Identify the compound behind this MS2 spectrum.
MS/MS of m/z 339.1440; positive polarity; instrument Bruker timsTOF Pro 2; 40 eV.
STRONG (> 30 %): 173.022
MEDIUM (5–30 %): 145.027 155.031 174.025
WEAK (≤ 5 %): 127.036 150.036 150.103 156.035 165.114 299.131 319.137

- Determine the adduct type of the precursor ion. [M+H]+
- State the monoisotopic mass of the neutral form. 338.1354
- What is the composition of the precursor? C16H18F3N4O+
- Write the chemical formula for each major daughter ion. 319.137 C16H17F2N4O+; 173.022 C8H4F3O+; 155.031 C8H5F2O+; 145.027 C7H4F3+
- Which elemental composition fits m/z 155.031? C8H5F2O+
- What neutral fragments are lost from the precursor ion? FH (hydrogen fluoride) to 319.137
- Anyone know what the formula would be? C16H17F3N4O
- How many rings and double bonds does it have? 9
- Functional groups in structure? amide; benzene ring; piperidine; aryl fluoride
- Elucidated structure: c1cc(C(=O)N2CCCC(c3n[nH]c(C)n3)C2)cc(C(F)F)c1F
